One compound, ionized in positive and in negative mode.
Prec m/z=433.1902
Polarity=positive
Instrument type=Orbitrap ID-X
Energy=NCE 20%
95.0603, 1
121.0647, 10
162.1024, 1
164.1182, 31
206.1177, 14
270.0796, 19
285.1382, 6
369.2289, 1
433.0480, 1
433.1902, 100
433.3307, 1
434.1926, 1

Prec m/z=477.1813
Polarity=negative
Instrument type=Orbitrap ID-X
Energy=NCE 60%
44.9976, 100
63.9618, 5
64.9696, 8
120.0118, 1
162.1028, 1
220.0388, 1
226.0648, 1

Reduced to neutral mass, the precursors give 432.1829 from 433.1902 as [M+H]+, 432.1831 from 477.1813 as [M+HCOO]-.
Formula	C21H28N4O4S
Fragments	from the [M+HCOO]- precursor, 64.9696 HO2S-; 63.9618 O2S-
Smiles	COc1ccc(CC(=O)NCCCS(=O)(=O)N2CCN(c3ccccn3)CC2)cc1
